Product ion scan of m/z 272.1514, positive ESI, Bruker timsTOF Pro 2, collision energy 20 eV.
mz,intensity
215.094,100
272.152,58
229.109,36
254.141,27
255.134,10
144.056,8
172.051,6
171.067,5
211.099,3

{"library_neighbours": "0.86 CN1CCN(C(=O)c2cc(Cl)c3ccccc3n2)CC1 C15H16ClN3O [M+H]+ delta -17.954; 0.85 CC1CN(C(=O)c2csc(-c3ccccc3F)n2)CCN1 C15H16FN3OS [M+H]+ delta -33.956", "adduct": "[M+H]+", "formula": "C14H17N5O", "fragments": "254.141 C14H16N5+; 229.109 C12H13N4O+; 215.094 C11H11N4O+; 172.051 C9H6N3O+; 171.067 C9H7N4+; 144.056 C8H6N3+", "rdbe": "9", "smiles": "CC1CNCCN1C(=O)c1cc(-n2cccn2)ccn1"}
